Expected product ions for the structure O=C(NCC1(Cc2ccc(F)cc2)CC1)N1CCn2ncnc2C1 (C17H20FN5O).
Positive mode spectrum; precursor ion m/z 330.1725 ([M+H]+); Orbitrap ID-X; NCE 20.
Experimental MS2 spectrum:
109.045=23, 111.055=11, 151.062=18, 163.092=62, 168.088=47, 180.088=100, 261.141=4, 330.174=46
